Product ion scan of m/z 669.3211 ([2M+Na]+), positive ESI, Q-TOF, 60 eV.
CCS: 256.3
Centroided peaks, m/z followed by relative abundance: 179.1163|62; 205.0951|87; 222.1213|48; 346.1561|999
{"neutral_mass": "323.1667", "formula": "C16H25N3O2S", "smiles": "Cc1ccc(C(C)NC(=O)NCCC(=O)N2CCCCC2)s1", "name": "3-[1-(5-methylthiophen-2-yl)ethyl]-1-[3-oxo-3-(piperidin-1-yl)propyl]urea"}
